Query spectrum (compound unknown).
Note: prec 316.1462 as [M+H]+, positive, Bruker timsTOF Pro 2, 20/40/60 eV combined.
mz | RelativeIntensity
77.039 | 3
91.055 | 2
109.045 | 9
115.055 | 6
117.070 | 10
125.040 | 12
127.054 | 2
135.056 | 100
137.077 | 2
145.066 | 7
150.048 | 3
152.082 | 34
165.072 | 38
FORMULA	C17H18FN3O2
SMILES	O=C(NC1CCCOc2c(F)cccc21)c1cc2n(n1)CCC2
